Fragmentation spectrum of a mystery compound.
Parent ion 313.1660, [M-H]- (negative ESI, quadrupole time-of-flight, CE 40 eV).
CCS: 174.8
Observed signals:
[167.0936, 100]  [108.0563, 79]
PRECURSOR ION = C17H21N4O2-
FRAGMENTS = 167.0936 C7H11N4O-, 108.0563 C5H6N3-
FORMULA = C17H22N4O2
SMILES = C1(c2ncn[nH]2)CCC(CNC(=O)Cc2cc(C)ccc2C)O1
